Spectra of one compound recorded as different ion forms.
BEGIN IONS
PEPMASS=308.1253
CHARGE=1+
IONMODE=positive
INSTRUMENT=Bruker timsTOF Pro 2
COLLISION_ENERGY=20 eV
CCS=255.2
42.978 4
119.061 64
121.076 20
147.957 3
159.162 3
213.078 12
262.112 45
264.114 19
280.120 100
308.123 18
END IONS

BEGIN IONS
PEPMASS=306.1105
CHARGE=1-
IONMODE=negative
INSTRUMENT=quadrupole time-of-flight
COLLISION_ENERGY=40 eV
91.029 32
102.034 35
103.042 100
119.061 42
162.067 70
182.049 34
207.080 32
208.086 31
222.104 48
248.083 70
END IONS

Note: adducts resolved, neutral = 307.1180 from 308.1253 as [M+H]+; 307.1178 from 306.1105 as [M-H]-.
formula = C15H13N7O
fragments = from the [M-H]- precursor, 222.104 C14H12N3-; 162.067 C8H8N3O-; 119.061 C7H7N2-; 103.042 C7H5N-; 102.034 C7H4N-
smiles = O=C(Nc1cccc(-c2nnn[nH]2)c1)c1ccnc(C2CC2)n1
